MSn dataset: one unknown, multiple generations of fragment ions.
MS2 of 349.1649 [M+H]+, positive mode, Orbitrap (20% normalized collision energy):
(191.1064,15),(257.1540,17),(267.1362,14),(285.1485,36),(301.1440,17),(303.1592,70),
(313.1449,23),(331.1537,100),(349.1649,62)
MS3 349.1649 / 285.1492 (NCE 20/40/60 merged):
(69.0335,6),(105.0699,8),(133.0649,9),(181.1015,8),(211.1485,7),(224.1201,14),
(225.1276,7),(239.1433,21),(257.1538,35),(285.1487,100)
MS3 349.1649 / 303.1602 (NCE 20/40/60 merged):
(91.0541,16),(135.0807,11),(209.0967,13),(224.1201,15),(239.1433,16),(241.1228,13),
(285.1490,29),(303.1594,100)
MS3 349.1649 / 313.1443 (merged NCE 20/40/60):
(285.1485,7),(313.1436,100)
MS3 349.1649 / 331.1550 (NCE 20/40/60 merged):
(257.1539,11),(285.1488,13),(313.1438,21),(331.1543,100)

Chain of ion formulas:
C19H25O6+, minus CH4O3 gives C18H21O3+
C19H25O6+, minus CH2O2 gives C18H23O4+
C19H25O6+, minus H4O2 gives C19H21O4+
C19H25O6+, minus H2O gives C19H23O5+
FORMULA: C19H24O6
SMILES: CC1=CC(=O)C(O)C2(C)C1CC(=O)C1(C)C3C(=O)OC(C3C)C(O)C12
NAME: Eurycomalactone
MAIN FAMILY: Simaroubaceae
